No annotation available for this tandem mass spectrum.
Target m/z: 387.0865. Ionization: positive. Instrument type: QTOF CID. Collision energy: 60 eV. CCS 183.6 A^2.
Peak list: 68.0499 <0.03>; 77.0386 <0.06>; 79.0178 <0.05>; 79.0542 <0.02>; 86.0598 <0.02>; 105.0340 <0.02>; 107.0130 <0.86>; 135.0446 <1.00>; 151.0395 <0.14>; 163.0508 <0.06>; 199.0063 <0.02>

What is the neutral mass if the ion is [M+H]+? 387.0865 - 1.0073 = 386.0792 Da.
Elemental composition C15H18N2O8S (+2.2 ppm, RDBE 8), picked from 191 formulas within 10 ppm.
Here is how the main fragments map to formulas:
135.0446 C8H7O2+, loss of C7H12N2O6S
107.0130 C6H3O2+, loss of C9H16N2O6S
79.0178 C5H3O+, loss of C10H16N2O7S
77.0386 C6H5+, loss of C9H14N2O8S; phenyl
68.0499 C4H6N+, loss of C11H13NO8S
Assigned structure NC(=O)COC(=O)C1CC(O)CN1S(=O)(=O)c1ccc2c(c1)OCCO2; molecular formula C15H18N2O8S.
